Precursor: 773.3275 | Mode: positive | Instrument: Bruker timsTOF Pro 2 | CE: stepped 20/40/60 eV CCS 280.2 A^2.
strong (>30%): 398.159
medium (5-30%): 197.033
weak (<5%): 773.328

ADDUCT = [2M+Na]+
NEUTRAL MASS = 375.1695
FORMULA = C21H21N5O2
FRAGMENTS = 398.159 C21H21N5NaO2+; 197.033 C9H6N2NaO2+
GROUPS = amide, lactam, benzene ring
SMILES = Cc1nc(C(=O)Nc2cccc3c2C(=O)NC3)nn1-c1ccccc1C(C)C
